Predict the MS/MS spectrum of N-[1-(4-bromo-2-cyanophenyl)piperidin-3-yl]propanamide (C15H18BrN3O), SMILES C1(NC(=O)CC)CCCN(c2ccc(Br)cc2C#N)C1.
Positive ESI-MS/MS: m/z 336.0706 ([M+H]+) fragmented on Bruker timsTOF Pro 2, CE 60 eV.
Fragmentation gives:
# peak_mz;I;Annotation
84.081;67;C5H10N+
155.061;63;C10H7N2+
167.074;100;C12H9N+
169.076;61;C11H9N2+
179.944;23;C7H3BrN+
183.092;90;C12H11N2+
206.955;94;C8H4BrN2+
207.954;27;
